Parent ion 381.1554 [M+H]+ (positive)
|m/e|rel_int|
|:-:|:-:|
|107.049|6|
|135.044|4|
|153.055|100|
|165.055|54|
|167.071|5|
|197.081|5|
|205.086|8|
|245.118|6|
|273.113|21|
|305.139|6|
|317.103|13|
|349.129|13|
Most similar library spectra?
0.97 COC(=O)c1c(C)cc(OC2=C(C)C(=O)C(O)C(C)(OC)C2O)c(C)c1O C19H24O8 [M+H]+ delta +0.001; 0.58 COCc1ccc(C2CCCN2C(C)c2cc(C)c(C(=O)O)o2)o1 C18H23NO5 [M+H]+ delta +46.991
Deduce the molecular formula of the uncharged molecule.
C19H24O8
Identified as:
methyl 2-(4,5-dihydroxy-6-methoxy-3,6-dimethyl-2-oxocyclohex-3-en-1-yl)oxy-4-hydroxy-3,6-dimethylbenzoate
2D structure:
COC(=O)c1c(C)cc(O)c(C)c1OC1C(=O)C(C)=C(O)C(O)C1(C)OC
Instrument:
Orbitrap ID-X
Energy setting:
20% (normalized)
